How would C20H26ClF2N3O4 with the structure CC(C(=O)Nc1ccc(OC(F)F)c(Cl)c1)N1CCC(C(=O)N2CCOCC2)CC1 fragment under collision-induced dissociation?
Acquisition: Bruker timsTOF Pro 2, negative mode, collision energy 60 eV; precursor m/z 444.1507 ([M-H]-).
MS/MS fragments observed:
167.9852[100%] 161.0488[28%] 140.9979[11%] 171.9961[8%] 246.0159[6%] 225.9995[6%] 193.0073[6%] 444.1494[5%]
Collision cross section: 229.7
